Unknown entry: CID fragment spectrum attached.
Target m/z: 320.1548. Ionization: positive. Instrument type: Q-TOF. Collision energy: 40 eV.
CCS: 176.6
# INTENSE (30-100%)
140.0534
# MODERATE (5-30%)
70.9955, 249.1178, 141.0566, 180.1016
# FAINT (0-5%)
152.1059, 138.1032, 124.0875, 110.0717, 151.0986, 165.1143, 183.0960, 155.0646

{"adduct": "[M+H]+", "formula": "C15H21N5OS", "smiles": "C1C(=O)N(c2cnn(C)c2)CCN1Cc1csc(C(C)C)n1"}
